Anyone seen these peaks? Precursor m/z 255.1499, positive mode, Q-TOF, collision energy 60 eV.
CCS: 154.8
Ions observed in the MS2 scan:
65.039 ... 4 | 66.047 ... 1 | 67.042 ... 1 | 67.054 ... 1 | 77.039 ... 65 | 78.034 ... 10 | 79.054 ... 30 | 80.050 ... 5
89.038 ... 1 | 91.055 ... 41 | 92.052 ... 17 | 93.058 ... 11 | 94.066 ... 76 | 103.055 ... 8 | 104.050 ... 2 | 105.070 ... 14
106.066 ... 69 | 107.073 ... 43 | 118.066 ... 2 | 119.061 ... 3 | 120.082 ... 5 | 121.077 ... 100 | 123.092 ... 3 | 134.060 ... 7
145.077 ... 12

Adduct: [M+H]+
What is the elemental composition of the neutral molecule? C16H18N2O
2D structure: Cc1ccc(CNC(=O)CCc2ccccc2)cn1
